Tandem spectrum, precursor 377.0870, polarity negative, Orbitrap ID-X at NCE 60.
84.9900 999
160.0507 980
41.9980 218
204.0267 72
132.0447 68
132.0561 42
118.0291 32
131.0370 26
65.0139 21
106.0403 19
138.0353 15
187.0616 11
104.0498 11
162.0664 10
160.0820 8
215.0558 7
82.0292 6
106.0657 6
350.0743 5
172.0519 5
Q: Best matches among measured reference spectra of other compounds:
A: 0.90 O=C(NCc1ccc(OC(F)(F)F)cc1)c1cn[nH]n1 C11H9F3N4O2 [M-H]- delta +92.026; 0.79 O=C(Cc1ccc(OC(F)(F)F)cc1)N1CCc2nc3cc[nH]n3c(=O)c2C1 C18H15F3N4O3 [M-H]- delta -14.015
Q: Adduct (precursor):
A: [M-H]-
Q: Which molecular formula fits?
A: C17H13F3N4O3
Q: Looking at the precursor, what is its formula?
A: C17H12F3N4O3-
Q: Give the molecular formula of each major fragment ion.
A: 132.0561 C7H6N3-, 84.9900 CF3O-, 41.9980 CNO-
Q: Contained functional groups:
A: amide, benzene ring, pyrazole, pyrimidine, trifluoromethyl
Q: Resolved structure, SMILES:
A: O=C(c1cccc(OC(F)(F)F)c1)N1CCc2nc3cc[nH]n3c(=O)c2C1
Q: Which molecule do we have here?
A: 7-[3-(trifluoromethoxy)benzoyl]-5,6,7,8-tetrahydropyrazolo[1,5-a]pyrido[4,3-d]pyrimidin-9(1H)-one
